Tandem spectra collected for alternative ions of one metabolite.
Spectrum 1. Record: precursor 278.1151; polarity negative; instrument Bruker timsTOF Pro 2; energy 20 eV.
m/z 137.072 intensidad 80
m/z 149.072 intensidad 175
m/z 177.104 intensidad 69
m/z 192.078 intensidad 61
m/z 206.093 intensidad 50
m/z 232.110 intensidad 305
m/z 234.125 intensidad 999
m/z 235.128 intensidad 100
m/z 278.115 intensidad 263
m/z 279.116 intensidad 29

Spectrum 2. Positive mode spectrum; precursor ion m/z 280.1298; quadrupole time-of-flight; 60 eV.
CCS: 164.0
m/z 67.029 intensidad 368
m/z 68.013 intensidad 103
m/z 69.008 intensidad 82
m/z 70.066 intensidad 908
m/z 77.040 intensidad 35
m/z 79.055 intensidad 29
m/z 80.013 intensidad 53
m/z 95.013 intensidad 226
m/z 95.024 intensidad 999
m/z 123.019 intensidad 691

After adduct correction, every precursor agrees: 279.1224 from 278.1151 as [M-H]-; 279.1225 from 280.1298 as [M+H]+.
Which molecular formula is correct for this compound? C13H17N3O4. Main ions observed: from the [M-H]- precursor, 234.125 C12H16N3O2-; 232.110 C12H14N3O2-; 192.078 C9H10N3O2-; 149.072 C8H9N2O-; 137.072 C7H9N2O-. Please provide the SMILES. CCCn1nc(C(=O)N2CCCC2C(=O)O)ccc1=O. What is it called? 1-(6-oxo-1-propyl-1,6-dihydropyridazine-3-carbonyl)pyrrolidine-2-carboxylic acid.
